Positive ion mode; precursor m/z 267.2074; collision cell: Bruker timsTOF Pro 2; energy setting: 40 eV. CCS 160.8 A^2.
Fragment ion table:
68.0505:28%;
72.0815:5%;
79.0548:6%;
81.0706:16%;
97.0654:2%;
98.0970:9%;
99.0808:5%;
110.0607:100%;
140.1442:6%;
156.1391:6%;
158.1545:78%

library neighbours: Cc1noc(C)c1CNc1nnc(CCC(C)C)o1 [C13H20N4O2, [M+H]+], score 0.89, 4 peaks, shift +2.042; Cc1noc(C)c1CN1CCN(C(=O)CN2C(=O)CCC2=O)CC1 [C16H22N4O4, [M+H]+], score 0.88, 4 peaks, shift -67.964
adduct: [M+H]+
neutral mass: 266.1994
formula: C15H26N2O2
groups: tertiary amine
smiles: CCCN(Cc1c(C)noc1C)CC1CCCCO1
